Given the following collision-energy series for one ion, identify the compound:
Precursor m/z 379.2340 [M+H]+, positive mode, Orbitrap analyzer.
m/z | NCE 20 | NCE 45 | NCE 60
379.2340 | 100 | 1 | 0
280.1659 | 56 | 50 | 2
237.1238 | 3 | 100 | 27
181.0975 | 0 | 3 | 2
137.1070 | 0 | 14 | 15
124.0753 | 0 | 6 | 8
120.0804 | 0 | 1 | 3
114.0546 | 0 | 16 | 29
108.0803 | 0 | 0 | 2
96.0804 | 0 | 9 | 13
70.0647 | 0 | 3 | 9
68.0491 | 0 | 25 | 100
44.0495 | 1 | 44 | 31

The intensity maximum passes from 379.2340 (C19H31N4O4+) at low energy to 68.0491 (C4H6N+) at high energy.
1. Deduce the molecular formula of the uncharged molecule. C19H30N4O4
2. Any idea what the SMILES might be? CCC(=O)N1CC2OC(=O)N(C3CCN(CC(=O)N(C)C4CC4)CC3)C2C1
